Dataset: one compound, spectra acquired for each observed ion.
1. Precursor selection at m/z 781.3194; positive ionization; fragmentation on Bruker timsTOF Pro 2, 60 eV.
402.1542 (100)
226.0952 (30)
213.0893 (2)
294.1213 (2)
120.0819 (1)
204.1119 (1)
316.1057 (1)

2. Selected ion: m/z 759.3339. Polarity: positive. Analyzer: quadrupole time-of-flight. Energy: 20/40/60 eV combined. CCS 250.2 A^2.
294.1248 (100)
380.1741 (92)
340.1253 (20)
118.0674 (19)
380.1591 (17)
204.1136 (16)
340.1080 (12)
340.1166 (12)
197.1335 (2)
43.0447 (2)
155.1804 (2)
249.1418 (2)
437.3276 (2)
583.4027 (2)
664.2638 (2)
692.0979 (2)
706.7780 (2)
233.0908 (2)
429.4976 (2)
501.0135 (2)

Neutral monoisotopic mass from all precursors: 379.1651 from 781.3194 as [2M+Na]+; 379.1633 from 759.3339 as [2M+H]+.
Q: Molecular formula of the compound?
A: C20H21N5O3
Q: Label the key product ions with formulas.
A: from the [2M+Na]+ precursor, 402.1542 C20H21N5NaO3+, 226.0952 C11H13N3NaO+
Q: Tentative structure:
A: COc1ccccc1-c1nnc(CNc2ccccc2CN2CCNC2=O)o1
